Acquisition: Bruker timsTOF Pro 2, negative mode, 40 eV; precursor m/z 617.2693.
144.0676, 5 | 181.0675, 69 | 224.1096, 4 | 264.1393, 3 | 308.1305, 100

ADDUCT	[2M-H]-
NEUTRAL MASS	309.1376
FORMULA	C16H20FNO4
FRAGMENTS	308.1305 C16H19FNO4-; 224.1096 C12H15FNO2-; 144.0676 C6H10NO3-
SMILES	O=C(C(C)Cc1cccc(F)c1)N1CCOC(CC(=O)O)C1
NAME	2-{4-[3-(3-fluorophenyl)-2-methylpropanoyl]morpholin-2-yl}acetic acid
